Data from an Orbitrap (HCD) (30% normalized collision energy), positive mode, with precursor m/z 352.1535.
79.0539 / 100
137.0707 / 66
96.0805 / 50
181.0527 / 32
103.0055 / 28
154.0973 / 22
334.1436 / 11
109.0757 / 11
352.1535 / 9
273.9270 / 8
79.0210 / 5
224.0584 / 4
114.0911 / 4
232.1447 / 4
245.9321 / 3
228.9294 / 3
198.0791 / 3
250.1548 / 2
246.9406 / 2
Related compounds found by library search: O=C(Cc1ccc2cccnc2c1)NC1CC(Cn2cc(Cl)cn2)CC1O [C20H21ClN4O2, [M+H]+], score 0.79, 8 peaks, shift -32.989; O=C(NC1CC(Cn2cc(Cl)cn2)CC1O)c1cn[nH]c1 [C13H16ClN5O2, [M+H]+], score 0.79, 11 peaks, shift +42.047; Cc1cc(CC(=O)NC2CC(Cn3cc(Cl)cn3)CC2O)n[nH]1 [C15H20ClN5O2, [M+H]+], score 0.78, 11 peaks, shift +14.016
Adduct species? [M+H]+
Which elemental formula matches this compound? C16H22ClN5O2
Give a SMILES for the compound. C1C(Cn2cc(Cl)cn2)CC(NC(=O)Cc2cc(C)nn2C)C1O
